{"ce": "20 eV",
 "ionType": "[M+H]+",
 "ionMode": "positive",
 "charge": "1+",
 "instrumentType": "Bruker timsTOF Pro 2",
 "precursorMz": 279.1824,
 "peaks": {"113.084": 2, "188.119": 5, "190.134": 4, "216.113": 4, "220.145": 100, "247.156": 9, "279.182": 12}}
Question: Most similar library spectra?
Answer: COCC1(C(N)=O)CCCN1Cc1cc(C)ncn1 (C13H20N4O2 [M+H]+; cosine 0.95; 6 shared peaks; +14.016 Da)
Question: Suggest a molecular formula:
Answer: C14H22N4O2
Question: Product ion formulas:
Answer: 247.156 C13H19N4O+; 220.145 C12H18N3O+; 188.119 C11H14N3+
Question: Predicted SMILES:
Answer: CNC(=O)C1(COC)CCCN1Cc1cc(C)ncn1
Question: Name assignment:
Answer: 2-(methoxymethyl)-N-methyl-1-[(6-methylpyrimidin-4-yl)methyl]pyrrolidine-2-carboxamide
